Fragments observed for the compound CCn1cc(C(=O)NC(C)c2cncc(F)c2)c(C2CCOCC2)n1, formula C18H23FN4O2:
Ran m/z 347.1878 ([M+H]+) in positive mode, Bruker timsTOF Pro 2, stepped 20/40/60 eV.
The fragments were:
m/z=347.1891, I=267 "C18H24FN4O2+"; m/z=207.1140, I=999 "C11H15N2O2+"; m/z=206.1297, I=72; m/z=189.1034, I=104; m/z=179.1186, I=107; m/z=177.1034, I=61; m/z=163.1240, I=56; m/z=163.0877, I=79; m/z=161.1082, I=264; m/z=151.1238, I=56; m/z=135.0929, I=44; m/z=133.0771, I=117; m/z=124.0566, I=226 "C7H7FN+"; m/z=109.0773, I=34; m/z=106.0659, I=46; m/z=96.0253, I=38 "C5H3FN+"
